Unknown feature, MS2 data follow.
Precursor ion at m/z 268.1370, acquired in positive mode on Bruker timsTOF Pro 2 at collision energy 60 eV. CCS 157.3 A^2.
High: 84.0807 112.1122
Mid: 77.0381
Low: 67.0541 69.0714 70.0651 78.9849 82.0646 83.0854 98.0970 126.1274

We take [M+H]+, so the intact neutral weighs 268.1370 - 1.0073 = 267.1297 Da.
Elemental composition C14H21NO2S (+1.6 ppm, RDBE 5), picked from 11 formulas within 10 ppm.
Main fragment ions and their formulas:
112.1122 C7H14N+, loss of C7H8O2S
84.0807 C5H10N+, loss of C9H12O2S; tetrahydropyridinium (piperidine type)
77.0381 C6H5+, loss of C8H17NO2S; phenyl
70.0651 C4H8N+, loss of C10H14O2S
Give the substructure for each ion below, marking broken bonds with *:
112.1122 *CN1CCCCC1C
84.0807 *C1CCCCN1*
77.0381 *c1ccccc1
With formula C14H21NO2S, the structure that explains the spectrum is CC1CCCCN1CCS(=O)(=O)c1ccccc1.
Heads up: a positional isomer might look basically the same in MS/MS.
